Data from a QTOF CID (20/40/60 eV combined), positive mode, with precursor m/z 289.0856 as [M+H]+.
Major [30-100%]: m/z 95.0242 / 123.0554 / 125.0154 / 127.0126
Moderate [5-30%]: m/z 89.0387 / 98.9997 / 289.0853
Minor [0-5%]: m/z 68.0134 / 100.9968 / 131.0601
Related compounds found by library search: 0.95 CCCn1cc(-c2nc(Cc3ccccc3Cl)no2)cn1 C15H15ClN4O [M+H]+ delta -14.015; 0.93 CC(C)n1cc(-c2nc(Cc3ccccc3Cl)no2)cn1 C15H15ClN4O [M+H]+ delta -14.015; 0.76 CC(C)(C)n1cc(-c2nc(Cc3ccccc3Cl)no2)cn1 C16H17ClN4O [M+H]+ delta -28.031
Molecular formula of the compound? C14H13ClN4O
Which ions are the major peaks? 125.0154 C7H6Cl+; 89.0387 C7H5+
Structure, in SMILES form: CCn1cc(-c2nc(Cc3ccc(Cl)cc3)no2)cn1
Compound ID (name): 3-[(4-chlorophenyl)methyl]-5-(1-ethyl-1H-pyrazol-4-yl)-1,2,4-oxadiazole
